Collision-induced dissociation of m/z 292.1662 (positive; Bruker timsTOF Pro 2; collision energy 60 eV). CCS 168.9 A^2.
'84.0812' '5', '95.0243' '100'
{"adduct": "[M+H]+", "neutral_mass": "291.1583", "formula": "C15H21N3O3", "fragments": "95.0243 C4H3N2O+, 84.0812 C5H10N+", "diagnostic_ions": "84.0812 = tetrahydropyridinium (piperidine type)", "name": "1-(1-cyclopentyl-1H-pyrazole-3-carbonyl)piperidine-2-carboxylic acid", "smiles": "C(=O)(O)C1CCCCN1C(=O)c1ccn(C2CCCC2)n1"}
